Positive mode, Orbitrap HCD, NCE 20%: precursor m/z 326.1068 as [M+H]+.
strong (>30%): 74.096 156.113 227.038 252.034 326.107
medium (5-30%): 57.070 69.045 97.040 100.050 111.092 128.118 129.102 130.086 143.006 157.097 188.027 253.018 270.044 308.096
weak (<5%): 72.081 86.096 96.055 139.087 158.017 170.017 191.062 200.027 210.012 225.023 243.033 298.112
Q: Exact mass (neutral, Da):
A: 325.0993
Q: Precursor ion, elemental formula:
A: C15H18ClFN3O2+
Q: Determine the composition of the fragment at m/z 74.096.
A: C4H12N+
Q: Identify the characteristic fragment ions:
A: 57.070 = butyl cation
Q: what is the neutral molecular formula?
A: C15H17ClFN3O2
Q: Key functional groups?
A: amide, benzene ring, aryl fluoride, aryl chloride
Q: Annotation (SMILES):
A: CCCCNC(=O)Cc1noc(Cc2ccc(F)cc2Cl)n1
